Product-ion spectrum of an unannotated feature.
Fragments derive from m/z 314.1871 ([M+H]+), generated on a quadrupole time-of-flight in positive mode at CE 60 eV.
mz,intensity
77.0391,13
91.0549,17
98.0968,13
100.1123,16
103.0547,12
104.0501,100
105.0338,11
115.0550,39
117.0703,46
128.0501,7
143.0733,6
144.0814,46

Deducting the [M+H]+ adduct from the precursor gives 314.1871 - 1.0073 = 313.1798 Da.
Candidates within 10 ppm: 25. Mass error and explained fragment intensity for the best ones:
C11H23N9S +0.4 ppm, 95%
C18H23N3O2 +2.5 ppm, 100%
C11H20FN9O +7.5 ppm, 98%
Equal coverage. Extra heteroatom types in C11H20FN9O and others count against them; C18H23N3O2 stands (+2.5 ppm, RDBE 9).
Major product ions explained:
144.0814 C10H10N+, loss of C8H14N2O2
143.0733 C10H9N+, loss of C8H15N2O2
128.0501 C9H6N+, loss of C9H18N2O2
100.1123 C6H14N+, loss of C12H10N2O2
98.0968 C6H12N+, loss of C12H12N2O2
77.0391 C6H5+, loss of C12H19N3O2; phenyl
Best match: N-[2-(2-phenyl-1,3-oxazol-4-yl)ethyl]azepane-1-carboxamide (C18H23N3O2), SMILES O=C(NCCc1coc(-c2ccccc2)n1)N1CCCCCC1
